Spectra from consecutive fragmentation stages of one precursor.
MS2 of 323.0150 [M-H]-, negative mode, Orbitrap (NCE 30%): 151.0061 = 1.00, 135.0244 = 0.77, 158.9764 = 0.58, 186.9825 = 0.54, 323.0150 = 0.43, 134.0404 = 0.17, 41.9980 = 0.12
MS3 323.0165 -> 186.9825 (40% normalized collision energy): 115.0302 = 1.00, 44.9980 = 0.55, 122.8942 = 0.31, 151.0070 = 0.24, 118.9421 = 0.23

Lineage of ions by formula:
C15H10Cl2FN2O- -(C8H5FO)-> C7H5Cl2N2-
1. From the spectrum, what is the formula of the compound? C15H11Cl2FN2O
2. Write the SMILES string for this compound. O=C(Cc1ccc(F)cc1)NN=Cc1ccc(Cl)cc1Cl
